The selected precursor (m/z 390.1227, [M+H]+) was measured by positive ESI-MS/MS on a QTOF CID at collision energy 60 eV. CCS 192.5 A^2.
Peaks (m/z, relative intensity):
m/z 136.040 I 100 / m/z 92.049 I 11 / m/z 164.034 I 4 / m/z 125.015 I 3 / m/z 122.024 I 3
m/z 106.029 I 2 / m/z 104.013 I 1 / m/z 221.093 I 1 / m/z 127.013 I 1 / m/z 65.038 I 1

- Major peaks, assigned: 164.034 C8H6NO3+; 136.040 C7H6NO2+; 125.015 C7H6Cl+; 92.049 C6H6N+
- Label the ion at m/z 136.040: C7H6NO2+
- Loss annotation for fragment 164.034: C11H15ClN2O
- Molecular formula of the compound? C19H20ClN3O4
- rdbe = 11
- Which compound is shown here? methyl 6-[({[(4-chlorophenyl)methyl]carbamoyl}methyl)(ethyl)carbamoyl]pyridine-2-carboxylate
- Identify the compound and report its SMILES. CCN(CC(=O)NCc1ccc(Cl)cc1)C(=O)c1cccc(C(=O)OC)n1
